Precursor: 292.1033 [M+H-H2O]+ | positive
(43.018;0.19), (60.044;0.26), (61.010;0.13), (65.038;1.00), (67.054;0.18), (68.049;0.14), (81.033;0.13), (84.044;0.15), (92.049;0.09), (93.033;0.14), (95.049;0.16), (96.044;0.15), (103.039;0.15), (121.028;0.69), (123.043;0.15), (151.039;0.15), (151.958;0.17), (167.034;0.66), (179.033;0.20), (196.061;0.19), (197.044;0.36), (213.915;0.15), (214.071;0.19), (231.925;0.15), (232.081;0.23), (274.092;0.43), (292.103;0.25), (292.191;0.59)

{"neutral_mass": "309.1060", "formula": "C11H19NO9", "fragments": "274.092 C11H16NO7+; 232.081 C9H14NO6+; 197.044 C9H9O5+; 167.034 C8H7O4+; 60.044 C2H6NO+", "neutral_losses": "H2O (water) to 274.092", "np_class": "Carbohydrates / Aminosugars and aminoglycosides", "smiles": "CC(=O)NC1C(O)CC(O)(C(=O)O)OC1C(O)C(O)CO", "name": "N-acetylneuraminic acid", "main_genus": "Homo", "instrument": "Orbitrap ID-X, MSn scans merged into one pseudo-MS2", "collision_energy": "stepped or merged NCE 20/40/45/60"}
